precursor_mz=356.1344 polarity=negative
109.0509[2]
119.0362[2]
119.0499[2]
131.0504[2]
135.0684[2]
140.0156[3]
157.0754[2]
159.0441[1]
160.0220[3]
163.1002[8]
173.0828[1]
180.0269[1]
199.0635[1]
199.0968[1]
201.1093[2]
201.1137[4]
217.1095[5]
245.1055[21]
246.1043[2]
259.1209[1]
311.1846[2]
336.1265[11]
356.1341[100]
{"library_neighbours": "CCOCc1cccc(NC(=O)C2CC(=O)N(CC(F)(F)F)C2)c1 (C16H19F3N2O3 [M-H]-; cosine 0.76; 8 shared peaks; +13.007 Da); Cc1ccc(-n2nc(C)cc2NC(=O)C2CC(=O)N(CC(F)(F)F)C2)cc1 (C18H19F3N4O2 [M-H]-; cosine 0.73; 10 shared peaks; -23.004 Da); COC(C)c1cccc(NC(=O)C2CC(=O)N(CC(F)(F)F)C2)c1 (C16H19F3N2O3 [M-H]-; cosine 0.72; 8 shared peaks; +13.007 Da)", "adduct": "[M-H]-", "formula": "C15H18F3N5O2", "fragments": "336.1265 C15H16F2N5O2-; 245.1055 C12H13N4O2-; 217.1095 C11H13N4O-; 201.1137 C11H13N4-; 160.0220 C6H4F2NO2-", "groups": "amide; lactam; pyrrolidine; pyrimidine; trifluoromethyl", "smiles": "O=C(Nc1cncnc1N1CCCC1)C1CC(=O)N(CC(F)(F)F)C1", "instrument": "Bruker timsTOF Pro 2", "collision_energy": "20/40/60 eV combined", "ccs": "190.1"}
